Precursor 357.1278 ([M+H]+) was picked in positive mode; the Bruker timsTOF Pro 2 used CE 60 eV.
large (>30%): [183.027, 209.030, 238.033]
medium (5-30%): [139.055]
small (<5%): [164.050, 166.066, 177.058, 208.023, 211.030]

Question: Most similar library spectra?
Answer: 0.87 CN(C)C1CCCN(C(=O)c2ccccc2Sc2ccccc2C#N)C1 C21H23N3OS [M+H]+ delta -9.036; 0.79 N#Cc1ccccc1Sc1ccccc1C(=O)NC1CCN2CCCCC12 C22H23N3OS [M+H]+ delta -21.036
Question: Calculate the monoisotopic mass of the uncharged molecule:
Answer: 356.1195
Question: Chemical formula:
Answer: C19H20N2O3S
Question: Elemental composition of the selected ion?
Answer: C19H21N2O3S+
Question: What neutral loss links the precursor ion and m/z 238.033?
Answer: C5H13NO2
Question: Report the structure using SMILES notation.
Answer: COCC(C)(O)CNC(=O)c1ccccc1Sc1ccccc1C#N
